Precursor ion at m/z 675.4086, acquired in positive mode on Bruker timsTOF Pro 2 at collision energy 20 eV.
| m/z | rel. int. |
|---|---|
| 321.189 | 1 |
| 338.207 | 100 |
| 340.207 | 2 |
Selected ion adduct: [2M+H]+
Identify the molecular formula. C17H27N3O4
Molecular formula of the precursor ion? C34H55N6O8+
Q: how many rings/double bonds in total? 6
